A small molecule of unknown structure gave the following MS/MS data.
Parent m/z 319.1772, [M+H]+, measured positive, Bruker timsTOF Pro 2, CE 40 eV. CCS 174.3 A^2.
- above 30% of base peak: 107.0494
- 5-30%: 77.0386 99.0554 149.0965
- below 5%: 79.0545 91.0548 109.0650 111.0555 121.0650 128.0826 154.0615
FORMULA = C16H22N4O3
SMILES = Cc1noc(CCNC(=O)NCc2ccccc2OC(C)C)n1
